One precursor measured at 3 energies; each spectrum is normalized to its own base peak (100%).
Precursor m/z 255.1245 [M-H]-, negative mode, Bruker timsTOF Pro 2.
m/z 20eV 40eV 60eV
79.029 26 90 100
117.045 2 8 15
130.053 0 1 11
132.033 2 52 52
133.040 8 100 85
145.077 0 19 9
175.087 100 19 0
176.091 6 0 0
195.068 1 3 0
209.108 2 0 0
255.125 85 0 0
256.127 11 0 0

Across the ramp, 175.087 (C10H11N2O-) is the base peak at the low end and 79.029 (C4H3N2-) at the high end.
Question: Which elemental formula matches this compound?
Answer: C14H16N4O
Question: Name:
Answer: N-[2-(propylamino)phenyl]pyridazine-4-carboxamide
Question: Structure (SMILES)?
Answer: CCCNc1ccccc1NC(=O)c1ccnnc1
